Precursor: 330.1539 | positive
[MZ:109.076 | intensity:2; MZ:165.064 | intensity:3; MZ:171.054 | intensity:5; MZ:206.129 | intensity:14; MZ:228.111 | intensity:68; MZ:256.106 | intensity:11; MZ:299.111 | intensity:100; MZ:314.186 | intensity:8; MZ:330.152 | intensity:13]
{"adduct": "[M+Na]+", "neutral_mass": "307.1644", "candidate_formulas": "C14H21N5O3 (+0.8 ppm), C12H23F2N5S (+1.5 ppm), C14H29NO2S2 (+2.3 ppm), C12H26N3O4P (-4.6 ppm); 14 CHNOPSFCl formulas within 10 ppm", "formula": "C14H21N5O3", "fragments": "299.111 C13H16N4NaO3+, 256.106 C12H15N3NaO2+, 228.111 C11H15N3NaO+, 206.129 C11H16N3O+, 171.054 C8H8N2NaO+", "rdbe": "7", "smiles": "CNC(=O)NC(=O)C(C)N(C)CC(=O)Nc1cccc(C)n1", "instrument": "Bruker timsTOF Pro 2", "collision_energy": "20 eV", "ccs": "175.1"}
